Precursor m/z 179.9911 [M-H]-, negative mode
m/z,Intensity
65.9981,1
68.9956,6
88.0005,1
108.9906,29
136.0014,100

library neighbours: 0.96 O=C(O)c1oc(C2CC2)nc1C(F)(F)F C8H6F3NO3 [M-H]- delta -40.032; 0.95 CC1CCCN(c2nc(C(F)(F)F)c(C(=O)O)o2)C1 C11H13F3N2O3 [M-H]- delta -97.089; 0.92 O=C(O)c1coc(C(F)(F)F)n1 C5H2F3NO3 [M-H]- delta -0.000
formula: C5H2F3NO3
smiles: O=C(O)c1ocnc1C(F)(F)F
instrument: Orbitrap ID-X
collision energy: NCE 15/20/60 merged
